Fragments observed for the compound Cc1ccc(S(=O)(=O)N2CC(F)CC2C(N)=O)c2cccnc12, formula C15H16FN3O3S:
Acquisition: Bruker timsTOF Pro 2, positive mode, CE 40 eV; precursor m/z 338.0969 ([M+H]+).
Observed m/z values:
+++ (above 30% of base peak): 143.0734 [C10H9N+]
++ (5-30%): 338.0981 [C15H17FN3O3S+],208.0425 [C10H10NO2S+],160.0752,142.0649 [C10H8N+]
+ (below 5%): 115.0551
CCS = 171.2
